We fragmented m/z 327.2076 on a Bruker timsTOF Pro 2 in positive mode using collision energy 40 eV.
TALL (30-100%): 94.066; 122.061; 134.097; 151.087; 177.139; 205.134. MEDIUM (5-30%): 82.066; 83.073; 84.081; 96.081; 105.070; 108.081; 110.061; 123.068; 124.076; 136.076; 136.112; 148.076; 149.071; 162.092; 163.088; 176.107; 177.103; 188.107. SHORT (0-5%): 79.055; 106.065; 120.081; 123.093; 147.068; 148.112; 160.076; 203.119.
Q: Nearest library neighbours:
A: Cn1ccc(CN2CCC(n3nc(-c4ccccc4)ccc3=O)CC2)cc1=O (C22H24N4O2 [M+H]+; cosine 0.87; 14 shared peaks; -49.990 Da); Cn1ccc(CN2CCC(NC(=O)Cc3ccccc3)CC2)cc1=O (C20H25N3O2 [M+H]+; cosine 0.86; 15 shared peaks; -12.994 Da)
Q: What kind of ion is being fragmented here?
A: [M+H]+
Q: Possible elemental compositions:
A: C20H26N2O2 (+2.7 ppm), C10H24F2N8O2 (+4.0 ppm), C12H31ClN6S (-5.0 ppm); 27 CHNOPSFCl formulas within 10 ppm
Q: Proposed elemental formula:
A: C20H26N2O2
Q: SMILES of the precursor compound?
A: Cn1ccc(CN2CCC(OCCc3ccccc3)CC2)cc1=O
Q: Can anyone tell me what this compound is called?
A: 1-methyl-4-{[4-(2-phenylethoxy)piperidin-1-yl]methyl}-1,2-dihydropyridin-2-one
